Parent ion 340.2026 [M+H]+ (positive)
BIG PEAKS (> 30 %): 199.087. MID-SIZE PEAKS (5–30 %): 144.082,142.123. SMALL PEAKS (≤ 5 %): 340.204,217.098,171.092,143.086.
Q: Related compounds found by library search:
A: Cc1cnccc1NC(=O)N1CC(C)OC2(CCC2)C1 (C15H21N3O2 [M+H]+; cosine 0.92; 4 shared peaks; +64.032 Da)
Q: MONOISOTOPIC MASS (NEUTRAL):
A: 339.1947
Q: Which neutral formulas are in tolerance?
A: C15H28F3N3S (-0.8 ppm), C20H25N3O2 (+1.9 ppm), C10H26FN9OS (-3.5 ppm), C14H27F2N3O4 (-4.8 ppm), C25H25N (-10.0 ppm); 29 CHNOPSFCl formulas within 10 ppm
Q: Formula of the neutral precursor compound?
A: C20H25N3O2
Q: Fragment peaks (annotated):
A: 199.087 C12H11N2O+, 142.123 C8H16NO+
Q: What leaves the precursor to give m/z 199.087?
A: C8H15NO
Q: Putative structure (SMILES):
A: O1CCCC2(CCN(C(=O)c3cc(-c4ccc(C)c(C)c4)n[nH]3)C2)C1
Q: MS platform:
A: Bruker timsTOF Pro 2
Q: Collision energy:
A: 40 eV
Q: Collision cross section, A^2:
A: 190.1
